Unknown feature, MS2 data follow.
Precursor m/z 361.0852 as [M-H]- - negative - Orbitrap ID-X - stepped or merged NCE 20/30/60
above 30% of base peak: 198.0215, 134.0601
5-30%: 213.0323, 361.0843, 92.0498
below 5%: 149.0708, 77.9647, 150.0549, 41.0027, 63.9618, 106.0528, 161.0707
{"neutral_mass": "362.0936", "precursor_ion": "C17H17N2O5S-", "fragments": "213.0323 C8H9N2O3S-; 198.0215 C8H8NO3S-; 134.0601 C8H8NO-; 92.0498 C6H6N-; 77.9647 NO2S-; 41.0027 C2HO-", "formula": "C17H18N2O5S", "rdbe": "10", "groups": "carboxylic acid, amide, sulfonamide, benzene ring", "smiles": "c1(NC(C)=O)ccc(S(=O)(=O)NC(Cc2ccccc2)C(=O)O)cc1"}
